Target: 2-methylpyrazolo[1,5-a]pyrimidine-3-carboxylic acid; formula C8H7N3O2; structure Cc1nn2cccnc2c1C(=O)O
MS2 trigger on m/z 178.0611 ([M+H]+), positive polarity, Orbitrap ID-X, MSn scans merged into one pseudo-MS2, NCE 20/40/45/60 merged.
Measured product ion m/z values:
large (30-100%) | 97.0396 / 105.0447 / 160.0505 [C8H6N3O+] / 178.0614 [C8H8N3O2+]
medium (5-30%) | 78.0338 / 86.0036 / 132.0556 [C7H6N3+]
